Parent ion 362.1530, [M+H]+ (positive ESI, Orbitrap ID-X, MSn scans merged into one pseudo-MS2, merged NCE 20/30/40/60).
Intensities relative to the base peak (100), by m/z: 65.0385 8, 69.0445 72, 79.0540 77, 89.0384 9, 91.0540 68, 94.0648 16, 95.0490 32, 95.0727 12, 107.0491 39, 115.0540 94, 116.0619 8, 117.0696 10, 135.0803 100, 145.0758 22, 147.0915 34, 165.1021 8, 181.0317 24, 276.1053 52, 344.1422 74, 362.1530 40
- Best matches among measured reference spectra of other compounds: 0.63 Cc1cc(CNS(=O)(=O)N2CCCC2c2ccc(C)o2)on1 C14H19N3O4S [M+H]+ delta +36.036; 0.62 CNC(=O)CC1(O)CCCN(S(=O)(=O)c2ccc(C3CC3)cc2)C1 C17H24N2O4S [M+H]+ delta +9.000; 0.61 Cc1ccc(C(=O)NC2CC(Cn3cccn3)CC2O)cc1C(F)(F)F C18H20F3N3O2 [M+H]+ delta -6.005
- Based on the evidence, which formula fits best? C18H23N3O3S
- Major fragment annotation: 344.1422 C18H22N3O2S+, 276.1053 C15H18NO2S+, 147.0915 C9H11N2+, 115.0540 C9H7+, 95.0490 C6H7O+, 91.0540 C7H7+, 79.0540 C6H7+, 69.0445 C3H5N2+
- Any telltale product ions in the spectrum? 91.0540 = benzyl/tropylium
- Substructures: alcohol, sulfonamide, benzene ring, pyrazole
- What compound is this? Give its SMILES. n1cccn1CC1CC(O)C(NS(=O)(=O)c2cccc(C3CC3)c2)C1
